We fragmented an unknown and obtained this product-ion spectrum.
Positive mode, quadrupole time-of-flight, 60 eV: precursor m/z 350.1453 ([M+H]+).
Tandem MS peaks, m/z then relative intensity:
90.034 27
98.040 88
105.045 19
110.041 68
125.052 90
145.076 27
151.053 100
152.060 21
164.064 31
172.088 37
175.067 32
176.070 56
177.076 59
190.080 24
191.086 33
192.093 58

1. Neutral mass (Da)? 349.1373
2. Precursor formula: C16H21FN5OS+
3. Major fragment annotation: 110.041 C6H5FN+, 90.034 C6H4N+
4. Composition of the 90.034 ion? C6H4N+
5. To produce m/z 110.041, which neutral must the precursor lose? C10H16N4OS
6. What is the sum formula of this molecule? C16H20FN5OS
7. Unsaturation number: 9
8. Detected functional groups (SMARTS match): amide; thioether; benzene ring; aryl fluoride
9. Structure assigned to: 2-(tert-butylsulfanyl)-N-[5-(5-cyclopropyl-1H-1,2,3,4-tetrazol-1-yl)-2-fluorophenyl]acetamide
10. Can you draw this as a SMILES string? CC(C)(C)SCC(=O)Nc1cc(-n2nnnc2C2CC2)ccc1F
